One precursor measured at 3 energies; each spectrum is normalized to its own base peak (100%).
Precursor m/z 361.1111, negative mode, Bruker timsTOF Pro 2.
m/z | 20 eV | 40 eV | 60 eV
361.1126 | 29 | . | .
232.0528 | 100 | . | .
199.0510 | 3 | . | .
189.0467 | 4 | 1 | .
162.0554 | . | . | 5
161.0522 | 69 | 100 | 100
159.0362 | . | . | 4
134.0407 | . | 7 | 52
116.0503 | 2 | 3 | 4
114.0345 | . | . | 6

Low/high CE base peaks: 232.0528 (C11H7FN3O2-) / 161.0522 (C9H6FN2-).
Adduct	[M-H]-
Formula	C20H15FN4O2
Smiles	N#Cc1ccc(CCNC(=O)C(=O)Nc2cnc3c(F)cccc3c2)cc1
